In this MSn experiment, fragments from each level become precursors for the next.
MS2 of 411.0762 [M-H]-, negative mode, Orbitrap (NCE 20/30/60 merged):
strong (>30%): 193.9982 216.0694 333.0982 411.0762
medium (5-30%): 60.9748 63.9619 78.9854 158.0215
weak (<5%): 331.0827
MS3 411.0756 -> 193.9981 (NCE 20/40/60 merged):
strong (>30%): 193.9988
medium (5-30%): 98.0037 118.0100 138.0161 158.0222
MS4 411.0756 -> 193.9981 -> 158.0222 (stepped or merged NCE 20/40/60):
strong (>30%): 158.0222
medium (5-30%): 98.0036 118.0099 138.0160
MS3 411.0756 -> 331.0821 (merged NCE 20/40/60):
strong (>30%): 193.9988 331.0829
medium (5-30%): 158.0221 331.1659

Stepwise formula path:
C16H19ClF3N2O3S- -(C9H15NO3S)-> C7H4ClF3N- -(ClH)-> C7H3F3N-
C16H19ClF3N2O3S- -(CH4O2S)-> C15H15ClF3N2O-
MolecularFormula: C16H20ClF3N2O3S. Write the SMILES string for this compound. CS(=O)(=O)N(CC(=O)Nc1cc(C(F)(F)F)ccc1Cl)C1CCCCC1.
